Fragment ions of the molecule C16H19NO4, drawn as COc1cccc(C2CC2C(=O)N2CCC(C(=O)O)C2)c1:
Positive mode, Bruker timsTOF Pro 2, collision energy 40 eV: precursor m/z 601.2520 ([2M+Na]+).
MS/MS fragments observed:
strong (>30%): 312.1196 [C16H19NNaO4+]
CCS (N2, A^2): 237.6
